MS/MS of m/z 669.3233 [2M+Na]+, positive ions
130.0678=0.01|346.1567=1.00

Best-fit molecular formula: C16H25N3O2S
Looking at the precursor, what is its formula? C32H50N6NaO4S2+
Putative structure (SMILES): CC1CN(C(=O)c2cnn(CC3CCCC3)c2)CCS(=O)C1
Which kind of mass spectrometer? Bruker timsTOF Pro 2
Energy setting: 60 eV
Collision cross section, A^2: 255.7
